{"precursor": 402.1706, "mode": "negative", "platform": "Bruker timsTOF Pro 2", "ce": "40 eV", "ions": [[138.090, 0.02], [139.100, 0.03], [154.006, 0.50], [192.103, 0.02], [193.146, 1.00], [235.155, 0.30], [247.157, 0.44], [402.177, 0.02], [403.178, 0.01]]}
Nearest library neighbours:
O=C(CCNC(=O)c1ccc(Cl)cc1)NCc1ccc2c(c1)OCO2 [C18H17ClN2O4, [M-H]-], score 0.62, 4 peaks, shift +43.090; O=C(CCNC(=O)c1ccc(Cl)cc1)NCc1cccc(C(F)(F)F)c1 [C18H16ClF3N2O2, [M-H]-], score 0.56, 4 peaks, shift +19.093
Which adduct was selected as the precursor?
[M-H]-
Mass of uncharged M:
403.1775
State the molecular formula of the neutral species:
C20H26ClN5O2
Peak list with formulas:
247.157 C13H19N4O-, 235.155 C12H19N4O-, 193.146 C10H17N4-, 154.006 C7H5ClNO-
Can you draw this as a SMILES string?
O=C(CCNC(=O)c1ccc(Cl)cc1)NCCCc1nnc2n1CCCCC2
